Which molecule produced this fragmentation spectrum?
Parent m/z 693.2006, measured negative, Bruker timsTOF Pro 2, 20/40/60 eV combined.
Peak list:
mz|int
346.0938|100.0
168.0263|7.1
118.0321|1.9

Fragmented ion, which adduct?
[2M-H]-
Best-fit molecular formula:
C17H18ClN3O3
Groups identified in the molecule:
amide; methoxy; benzene ring; pyrimidine; aryl chloride
Connectivity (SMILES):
COc1ccc(CN(C)C(=O)c2cc(=O)[nH]c(C3CC3)n2)cc1Cl
Known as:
N-[(3-chloro-4-methoxyphenyl)methyl]-2-cyclopropyl-N-methyl-6-oxo-1,6-dihydropyrimidine-4-carboxamide
